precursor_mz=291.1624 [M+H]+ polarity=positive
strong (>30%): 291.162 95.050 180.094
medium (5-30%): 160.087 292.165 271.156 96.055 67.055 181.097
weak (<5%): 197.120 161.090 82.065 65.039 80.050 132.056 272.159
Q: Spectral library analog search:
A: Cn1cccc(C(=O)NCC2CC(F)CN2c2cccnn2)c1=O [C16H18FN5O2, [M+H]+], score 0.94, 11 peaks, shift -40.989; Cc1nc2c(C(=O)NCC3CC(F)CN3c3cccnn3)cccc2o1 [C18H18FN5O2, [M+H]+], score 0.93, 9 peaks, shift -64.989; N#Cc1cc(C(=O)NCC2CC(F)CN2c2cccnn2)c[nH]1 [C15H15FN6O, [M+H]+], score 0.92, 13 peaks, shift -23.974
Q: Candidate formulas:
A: C7H21ClF2N8 (+1.9 ppm), C15H19FN4O (+2.9 ppm), C14H24ClFN2O (-3.4 ppm), C15H22N4S (-4.8 ppm), C12H23FN4OS (-8.7 ppm); 17 CHNOPSFCl formulas within 10 ppm
Q: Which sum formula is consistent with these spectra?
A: C15H19FN4O
Q: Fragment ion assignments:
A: 180.094 C9H11FN3+; 160.087 C9H10N3+; 95.050 C6H7O+
Q: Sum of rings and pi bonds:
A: 8
Q: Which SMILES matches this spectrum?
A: O=C(NCC1CC(F)CN1c1cccnn1)C1=CCCC1
Q: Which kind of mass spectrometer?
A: Bruker timsTOF Pro 2
Q: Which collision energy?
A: 20/40/60 eV combined
Q: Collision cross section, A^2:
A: 167.1
